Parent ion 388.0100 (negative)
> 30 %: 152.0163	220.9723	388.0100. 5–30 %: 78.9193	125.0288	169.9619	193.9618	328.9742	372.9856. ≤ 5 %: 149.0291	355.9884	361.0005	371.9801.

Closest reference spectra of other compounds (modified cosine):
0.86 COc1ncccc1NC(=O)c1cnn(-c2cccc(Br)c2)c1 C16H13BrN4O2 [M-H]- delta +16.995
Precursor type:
[M-H]-
Which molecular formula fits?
C17H13BrFN3O2
Precursor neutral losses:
CH3 (a methyl radical) to 372.9856
Characteristic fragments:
78.9193 = bromide
Structural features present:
amide, methoxy, benzene ring, pyrazole, aryl fluoride, aryl bromide
Annotated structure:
COc1cc(F)ccc1NC(=O)c1cnn(-c2ccc(Br)cc2)c1
MS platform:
Bruker timsTOF Pro 2
CE:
stepped 20/40/60 eV
Collision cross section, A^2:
185.4
